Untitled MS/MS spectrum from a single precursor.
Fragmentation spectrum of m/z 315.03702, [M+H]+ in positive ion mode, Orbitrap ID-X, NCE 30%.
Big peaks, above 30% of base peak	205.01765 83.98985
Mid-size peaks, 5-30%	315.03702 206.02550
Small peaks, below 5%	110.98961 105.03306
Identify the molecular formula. C14H10N4OS2
Inferred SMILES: S(Cc1nnc2sc(-c3ccco3)nn12)c1ccccc1
